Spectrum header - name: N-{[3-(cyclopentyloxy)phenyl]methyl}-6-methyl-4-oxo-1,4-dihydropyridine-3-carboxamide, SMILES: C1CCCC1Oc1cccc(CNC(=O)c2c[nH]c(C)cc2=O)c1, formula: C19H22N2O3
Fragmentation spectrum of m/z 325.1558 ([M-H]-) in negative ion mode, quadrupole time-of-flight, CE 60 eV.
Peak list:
over 30% | 107.038 [C6H5NO-] 108.046 [C6H6NO-] 120.046 [C7H6NO-]
5 to 30% | 151.052 [C7H7N2O2-] 93.034 [C6H5O-] 133.041 [C7H5N2O-]
up to 5% | 122.062 [C7H8NO-] 79.042 135.034 [C7H5NO2-]
